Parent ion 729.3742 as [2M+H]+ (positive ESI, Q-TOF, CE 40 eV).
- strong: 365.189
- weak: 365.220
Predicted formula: C19H28N2O3S. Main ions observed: 365.189 C19H29N2O3S+.
